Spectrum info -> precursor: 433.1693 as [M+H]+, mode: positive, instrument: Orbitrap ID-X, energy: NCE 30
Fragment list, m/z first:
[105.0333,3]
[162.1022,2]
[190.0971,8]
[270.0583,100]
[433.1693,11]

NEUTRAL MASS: 432.1620
CANDIDATE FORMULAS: C24H24N4O2S (+0.1 ppm), C14H28ClF2N6O3P (+0.7 ppm), C16H28N6O4S2 (+1.6 ppm), C14H33N4O5PS2 (-2.3 ppm), C13H27ClF2N8O2S (-3.2 ppm); 98 CHNOPSFCl formulas within 5 ppm
FORMULA: C24H24N4O2S
DIAGNOSTIC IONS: 105.0333 = benzoyl
RDBE: 15
SMILES: O=C(c1ccccc1)N1CCc2sc(C(=O)N3CCN(c4ccccn4)CC3)cc2C1
NAME: 1-{5-BENZOYL-4H,5H,6H,7H-THIENO[3,2-C]PYRIDINE-2-CARBONYL}-4-(PYRIDIN-2-YL)PIPERAZINE
